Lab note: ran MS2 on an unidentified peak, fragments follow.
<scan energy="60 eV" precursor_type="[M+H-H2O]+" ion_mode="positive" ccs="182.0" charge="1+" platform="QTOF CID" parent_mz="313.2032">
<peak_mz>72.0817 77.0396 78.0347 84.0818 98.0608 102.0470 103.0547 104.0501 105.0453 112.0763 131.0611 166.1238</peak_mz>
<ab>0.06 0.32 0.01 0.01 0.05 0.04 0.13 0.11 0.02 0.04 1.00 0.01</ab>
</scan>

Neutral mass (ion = [M+H-H2O]+): 313.2032 + 17.0033 = 330.2065 Da.
How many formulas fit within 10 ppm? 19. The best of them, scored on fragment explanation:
C16H31N2O3P -2.2 ppm, 41%
C9H28FN8O2P +2.4 ppm, 26%
C18H26N4O2 +2.8 ppm, 78%
C11H23FN10O +7.4 ppm, 72%
Note: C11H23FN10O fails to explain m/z 98.0608, but C18H26N4O2 accounts for it as C5H8NO+.
The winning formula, C18H26N4O2, shows a +2.8 ppm deviation and RDBE 8.
Interpreting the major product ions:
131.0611 C8H7N2+, loss of C10H18N2O
104.0501 C7H6N+, loss of C11H19N3O
98.0608 C5H8NO+, loss of C13H17N3
77.0396 C6H5+, loss of C12H20N4O; phenyl
72.0817 C4H10N+, loss of C14H15N3O
Here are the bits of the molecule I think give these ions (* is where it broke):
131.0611 *Cc1nc2ccccc2n1*
98.0608 *C1CC(OC)CN1
72.0817 *C1CNC(*)C1
Structure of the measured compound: (2R,4S)-4-methoxy-N-{2-[1-(propan-2-yl)-1H-1,3-benzodiazol-2-yl]ethyl}pyrrolidine-2-carboxamide, C18H26N4O2, COC1CNC(C(=O)NCCc2nc3ccccc3n2C(C)C)C1.
